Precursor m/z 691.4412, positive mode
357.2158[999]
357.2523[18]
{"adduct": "[2M+Na]+", "formula": "C19H30N2O3", "fragments": "357.2158 C19H30N2NaO3+", "instrument": "Bruker timsTOF Pro 2", "collision_energy": "40 eV", "ccs": "274.4"}
